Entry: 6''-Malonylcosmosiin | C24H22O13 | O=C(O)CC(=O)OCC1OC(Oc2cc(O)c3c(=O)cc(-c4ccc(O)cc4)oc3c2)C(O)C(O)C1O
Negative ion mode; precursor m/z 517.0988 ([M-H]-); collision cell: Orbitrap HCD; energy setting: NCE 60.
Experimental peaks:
<mz>269.0455 268.0377 117.0341</mz>
<rel_int>100.0 12.9 2.2</rel_int>
<ann>"C15H9O5-" "C15H8O5-" "C8H5O-"</ann>
